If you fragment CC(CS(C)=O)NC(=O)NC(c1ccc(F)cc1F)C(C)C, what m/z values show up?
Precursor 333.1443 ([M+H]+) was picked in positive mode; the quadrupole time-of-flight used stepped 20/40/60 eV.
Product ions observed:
**high (> 30 %)** 122.064 [C4H12NOS+]; 127.036 [C7H5F2+]
**mid (5–30 %)** 101.071 [C4H9N2O+]; 104.053 [C4H10NS+]; 105.037 [C4H9OS+]; 148.043 [C5H10NO2S+]; 169.083 [C10H11F2+]; 269.146 [C14H19F2N2O+]
CCS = 173.4
